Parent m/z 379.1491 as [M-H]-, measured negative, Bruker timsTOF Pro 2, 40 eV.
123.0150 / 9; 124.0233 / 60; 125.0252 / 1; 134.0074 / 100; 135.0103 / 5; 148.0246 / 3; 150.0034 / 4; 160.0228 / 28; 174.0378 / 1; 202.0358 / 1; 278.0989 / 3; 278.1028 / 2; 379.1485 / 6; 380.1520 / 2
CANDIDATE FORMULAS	C22H24N2O2S (+1.4 ppm), C14H28F3O6P (-3.1 ppm), C16H24ClF3N4O (-7.1 ppm); 104 CHNOPSFCl formulas within 10 ppm
FORMULA	C22H24N2O2S
PRECURSOR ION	C22H23N2O2S-
FRAGMENTS	160.0228 C9H6NS-; 134.0074 C7H4NS-; 124.0233 C6H6NS-
SMILES	O=C(CC1Sc2ccccc2NC1=O)N(Cc1ccc(C)c(C)c1)C1CC1
